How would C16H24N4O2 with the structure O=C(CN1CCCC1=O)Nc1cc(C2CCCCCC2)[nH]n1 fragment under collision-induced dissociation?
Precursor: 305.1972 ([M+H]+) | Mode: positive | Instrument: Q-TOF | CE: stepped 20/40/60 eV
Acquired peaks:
mz         I
69.0338    5
70.0653    16
98.0603    100
126.0556   44
180.1503   30
192.1496   2
287.1869   7
305.1980   25
Ion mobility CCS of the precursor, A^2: 180.7
